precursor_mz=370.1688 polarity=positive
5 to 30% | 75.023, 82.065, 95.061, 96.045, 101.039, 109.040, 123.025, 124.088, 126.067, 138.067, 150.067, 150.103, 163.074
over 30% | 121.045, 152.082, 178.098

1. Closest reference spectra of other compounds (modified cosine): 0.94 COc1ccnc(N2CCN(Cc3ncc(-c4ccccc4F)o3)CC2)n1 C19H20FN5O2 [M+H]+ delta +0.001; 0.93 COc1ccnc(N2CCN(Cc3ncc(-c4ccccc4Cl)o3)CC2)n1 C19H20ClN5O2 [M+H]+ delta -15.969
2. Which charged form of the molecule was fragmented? [M+H]+
3. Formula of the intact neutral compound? C19H20FN5O2
4. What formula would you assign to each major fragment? 152.082 C7H10N3O+; 126.067 C5H8N3O+; 109.040 C5H5N2O+; 95.061 C5H7N2+; 82.065 C5H8N+; 75.023 C6H3+
5. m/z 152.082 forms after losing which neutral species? C12H11FN2O
6. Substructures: methoxy, tertiary amine, benzene ring, piperazine, pyrimidine, aryl fluoride
7. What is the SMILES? COc1ccnc(N2CCN(Cc3ncc(-c4ccc(F)cc4)o3)CC2)n1
8. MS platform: Bruker timsTOF Pro 2
9. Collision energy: 60 eV
10. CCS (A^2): 194.8
